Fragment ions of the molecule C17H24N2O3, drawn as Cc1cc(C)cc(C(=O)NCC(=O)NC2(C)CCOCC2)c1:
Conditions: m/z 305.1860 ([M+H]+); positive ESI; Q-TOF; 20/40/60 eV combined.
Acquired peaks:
77.0400 6 C6H5+
79.0555 7 C6H7+
99.0814 3 C6H11O+
103.0550 7 C8H7+
105.0708 39 C8H9+
116.1078 6 C6H14NO+
133.0659 100 C9H9O+
162.0924 7 C10H12NO+
190.0873 45 C11H12NO2+
207.1135 3 C11H15N2O2+
